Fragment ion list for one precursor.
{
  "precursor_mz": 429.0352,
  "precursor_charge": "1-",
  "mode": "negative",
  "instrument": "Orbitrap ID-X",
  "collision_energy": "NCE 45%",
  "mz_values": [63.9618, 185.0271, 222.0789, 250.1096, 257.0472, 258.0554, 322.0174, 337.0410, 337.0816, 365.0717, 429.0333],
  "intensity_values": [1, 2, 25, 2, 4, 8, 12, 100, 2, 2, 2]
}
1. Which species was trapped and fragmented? [M-H]-
2. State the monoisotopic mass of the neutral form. 430.0424
3. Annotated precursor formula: C17H18ClN2O5S2-
4. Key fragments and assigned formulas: 337.0410 C15H14ClN2O3S-
5. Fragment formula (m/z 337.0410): C15H14ClN2O3S-
6. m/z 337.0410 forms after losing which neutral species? C2H4O2S
7. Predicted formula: C17H19ClN2O5S2
8. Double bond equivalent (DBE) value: 9
9. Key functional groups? methoxy, aniline nitrogen, sulfonamide, benzene ring, aryl chloride
10. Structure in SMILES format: COc1ccc(S(=O)(=O)Nc2ccc(Cl)c(N3CCCS3(=O)=O)c2)cc1C
